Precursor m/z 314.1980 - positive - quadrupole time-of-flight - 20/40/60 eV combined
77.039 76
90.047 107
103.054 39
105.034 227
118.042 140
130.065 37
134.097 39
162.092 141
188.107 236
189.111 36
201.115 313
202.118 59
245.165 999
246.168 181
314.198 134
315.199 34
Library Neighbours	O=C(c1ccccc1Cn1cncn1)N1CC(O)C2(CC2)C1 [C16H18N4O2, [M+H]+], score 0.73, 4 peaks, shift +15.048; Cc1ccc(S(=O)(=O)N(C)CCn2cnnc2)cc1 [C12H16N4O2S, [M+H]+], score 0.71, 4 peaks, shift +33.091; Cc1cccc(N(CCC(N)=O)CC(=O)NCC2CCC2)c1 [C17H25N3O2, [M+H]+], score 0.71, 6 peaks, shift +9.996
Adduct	[M+H]+
Candidate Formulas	C17H23N5O (+1.5 ppm), C9H27N7O3S (+3.6 ppm), C13H29ClFN3O2 (-8.0 ppm), C11H28ClN5O3 (+8.5 ppm); 17 CHNOPSFCl formulas within 10 ppm
Formula	C17H23N5O
Fragments	245.165 C15H21N2O+, 201.115 C11H13N4+, 188.107 C12H14NO+, 162.092 C10H12NO+, 118.042 C6H4N3+, 105.034 C7H5O+, 90.047 C7H6+, 77.039 C6H5+
Smiles	CN(C)Cc1ccc(C(=O)N2CCCC2Cn2ccnn2)cc1
